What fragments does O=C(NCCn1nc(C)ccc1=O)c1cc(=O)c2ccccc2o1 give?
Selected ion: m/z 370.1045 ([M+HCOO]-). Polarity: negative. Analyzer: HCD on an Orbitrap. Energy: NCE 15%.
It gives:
44.9976	48
109.0403	5
145.0290	15
324.0990	100
